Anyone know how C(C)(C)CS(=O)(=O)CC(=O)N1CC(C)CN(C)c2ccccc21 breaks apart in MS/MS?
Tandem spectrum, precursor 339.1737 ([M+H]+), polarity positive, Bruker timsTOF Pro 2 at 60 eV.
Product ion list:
m/z 106.066 (I=0.05) [C7H8N+]
m/z 118.066 (I=0.05) [C8H8N+]
m/z 119.061 (I=0.32) [C7H7N2+]
m/z 120.069 (I=0.14) [C7H8N2+]
m/z 130.066 (I=0.09) [C9H8N+]
m/z 131.065 (I=0.08)
m/z 133.077 (I=1.00) [C8H9N2+]
m/z 135.092 (I=0.15) [C8H11N2+]
m/z 144.082 (I=0.11) [C10H10N+]
m/z 145.079 (I=0.07)
m/z 146.084 (I=0.09) [C9H10N2+]
m/z 147.092 (I=0.21) [C9H11N2+]
m/z 159.093 (I=0.10) [C10H11N2+]
m/z 161.072 (I=0.07) [C9H9N2O+]
m/z 162.116 (I=0.13) [C10H14N2+]
m/z 175.087 (I=0.15) [C10H11N2O+]
Ion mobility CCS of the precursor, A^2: 175.8
